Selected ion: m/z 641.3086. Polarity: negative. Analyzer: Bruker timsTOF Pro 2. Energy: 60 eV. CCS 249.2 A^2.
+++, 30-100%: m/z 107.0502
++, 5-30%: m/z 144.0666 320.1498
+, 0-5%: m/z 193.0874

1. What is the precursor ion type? [2M-H]-
2. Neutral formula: C17H23NO5
3. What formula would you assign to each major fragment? 320.1498 C17H22NO5-; 144.0666 C6H10NO3-; 107.0502 C7H7O-
4. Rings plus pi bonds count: 7
5. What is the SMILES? Cc1cccc(OCCCC(=O)N2CCOC(CC(=O)O)C2)c1
6. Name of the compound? 2-{4-[4-(3-methylphenoxy)butanoyl]morpholin-2-yl}acetic acid
